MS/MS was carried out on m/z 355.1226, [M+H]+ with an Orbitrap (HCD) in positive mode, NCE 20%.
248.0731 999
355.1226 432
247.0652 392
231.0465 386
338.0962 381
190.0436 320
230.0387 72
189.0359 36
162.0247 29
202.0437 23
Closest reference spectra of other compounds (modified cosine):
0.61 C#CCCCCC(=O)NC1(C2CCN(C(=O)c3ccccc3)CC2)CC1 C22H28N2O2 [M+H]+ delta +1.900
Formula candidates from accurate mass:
C19H24Cl2O2 (0.0 ppm), C18H18N4O2S (+0.8 ppm), C15H22ClF3N2S (+2.5 ppm), C10H22N6O4S2 (+2.6 ppm), C15H16F2N4O4 (+3.8 ppm); 46 CHNOPSFCl formulas within 5 ppm
Which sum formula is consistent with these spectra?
C18H18N4O2S
Elemental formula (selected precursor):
C18H19N4O2S+
Observed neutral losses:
H3N (ammonia) to 338.0962
Tentative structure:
Cc1ccccc1OCc1nnc(SCC(N)=O)n1-c1ccccc1
Title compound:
A2ti-2
